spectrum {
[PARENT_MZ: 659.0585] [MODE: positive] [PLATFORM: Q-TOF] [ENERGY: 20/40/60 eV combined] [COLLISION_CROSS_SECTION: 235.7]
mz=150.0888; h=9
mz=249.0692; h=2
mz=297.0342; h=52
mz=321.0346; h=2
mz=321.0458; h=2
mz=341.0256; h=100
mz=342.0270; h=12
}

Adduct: [2M+Na]+
Formula: C11H14N2O5S2
Smiles: CC12COCC1CN(S(=O)(=O)c1csnc1C(=O)O)C2
